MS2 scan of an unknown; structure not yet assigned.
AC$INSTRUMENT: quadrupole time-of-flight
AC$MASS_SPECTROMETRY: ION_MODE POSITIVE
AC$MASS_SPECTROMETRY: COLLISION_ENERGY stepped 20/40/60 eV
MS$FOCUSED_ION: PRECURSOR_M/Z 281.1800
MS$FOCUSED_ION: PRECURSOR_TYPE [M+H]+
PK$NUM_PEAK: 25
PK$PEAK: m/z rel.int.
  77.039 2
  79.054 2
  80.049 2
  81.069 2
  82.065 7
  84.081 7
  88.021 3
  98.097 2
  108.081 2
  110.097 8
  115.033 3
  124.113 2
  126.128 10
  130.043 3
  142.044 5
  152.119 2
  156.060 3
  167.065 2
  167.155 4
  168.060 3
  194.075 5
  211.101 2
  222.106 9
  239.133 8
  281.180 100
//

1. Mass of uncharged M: 280.1722
2. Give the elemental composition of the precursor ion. C14H25N4S+
3. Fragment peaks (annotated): 222.106 C11H16N3S+; 126.128 C8H16N+; 110.097 C7H12N+
4. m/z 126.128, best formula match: C8H16N+
5. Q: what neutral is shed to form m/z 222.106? C3H9N
6. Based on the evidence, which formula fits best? C14H24N4S
7. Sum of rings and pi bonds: 5
8. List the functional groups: tertiary amine; aniline nitrogen; pyrrolidine
9. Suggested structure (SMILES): CCc1nsc(N2CCC3CCC(C2)N3C(C)C)n1
